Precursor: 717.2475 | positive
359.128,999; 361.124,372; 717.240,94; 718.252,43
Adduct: [2M+H]+
Neutral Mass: 358.1197
Formula: C18H19ClN4O2
Instrument: Bruker timsTOF Pro 2
Collision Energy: 20 eV
Ccs: 267.7
